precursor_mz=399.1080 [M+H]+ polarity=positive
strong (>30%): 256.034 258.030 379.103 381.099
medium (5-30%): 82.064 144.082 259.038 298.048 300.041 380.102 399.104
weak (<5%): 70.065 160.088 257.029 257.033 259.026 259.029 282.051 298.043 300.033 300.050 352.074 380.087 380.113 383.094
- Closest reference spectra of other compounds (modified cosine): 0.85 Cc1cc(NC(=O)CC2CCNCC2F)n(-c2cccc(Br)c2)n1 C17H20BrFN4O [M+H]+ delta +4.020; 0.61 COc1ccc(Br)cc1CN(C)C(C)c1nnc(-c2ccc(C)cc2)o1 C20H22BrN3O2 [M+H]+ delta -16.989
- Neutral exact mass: 398.1005
- Anyone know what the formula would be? C18H24BrFN2O2
- Assign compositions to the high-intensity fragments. 379.103 C18H24BrN2O2+; 300.041 C13H16BrFNO+; 298.048 C13H16BrFN2+; 144.082 C7H11FNO+; 82.064 C5H8N+
- Top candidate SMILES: COc1ccc(Br)cc1C1CCCN1C(=O)CC1CCNCC1F
- MS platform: Bruker timsTOF Pro 2
- Collision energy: 20 eV
- Collision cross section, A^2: 185.6
